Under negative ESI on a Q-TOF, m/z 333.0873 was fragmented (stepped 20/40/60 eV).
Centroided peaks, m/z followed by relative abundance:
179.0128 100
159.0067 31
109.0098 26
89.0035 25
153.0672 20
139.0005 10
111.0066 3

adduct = [M-H]-
formula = C14H14F4N2O3
smiles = C(F)(F)Oc1cc(F)c(C(=O)NCC2CCCC(=O)N2)c(F)c1
